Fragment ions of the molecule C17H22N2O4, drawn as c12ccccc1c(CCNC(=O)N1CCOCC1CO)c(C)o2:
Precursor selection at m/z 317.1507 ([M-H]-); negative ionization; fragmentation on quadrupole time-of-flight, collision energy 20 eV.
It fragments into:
68.050:68 86.061:68 98.061:867 116.071:932 200.072:465 287.140:349 299.140:368 317.151:999
